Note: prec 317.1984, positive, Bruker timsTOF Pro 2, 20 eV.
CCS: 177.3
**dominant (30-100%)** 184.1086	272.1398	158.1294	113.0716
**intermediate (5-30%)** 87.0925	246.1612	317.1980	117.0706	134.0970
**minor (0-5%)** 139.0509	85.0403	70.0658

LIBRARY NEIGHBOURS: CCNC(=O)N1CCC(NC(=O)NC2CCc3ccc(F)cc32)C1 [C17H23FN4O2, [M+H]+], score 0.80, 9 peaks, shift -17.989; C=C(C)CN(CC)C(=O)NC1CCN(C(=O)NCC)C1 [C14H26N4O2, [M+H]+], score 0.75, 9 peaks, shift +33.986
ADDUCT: [M+H]+
CANDIDATE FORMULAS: C14H25FN4O3 (+0.2 ppm), C12H27F3N4S (+0.9 ppm), C9H26ClFN8O (+2.9 ppm), C17H24N4O2 (+3.8 ppm), C14H25F5N2 (-8.4 ppm); 19 CHNOPSFCl formulas within 10 ppm
FORMULA: C17H24N4O2
FRAGMENTS: 272.1398 C15H18N3O2+, 246.1612 C14H20N3O+, 184.1086 C8H14N3O2+, 158.1294 C7H16N3O+, 134.0970 C9H12N+, 117.0706 C9H9+, 113.0716 C5H9N2O+, 87.0925 C4H11N2+
SMILES: CCNC(=O)N1CCC(NC(=O)NC2CC2c2ccccc2)C1
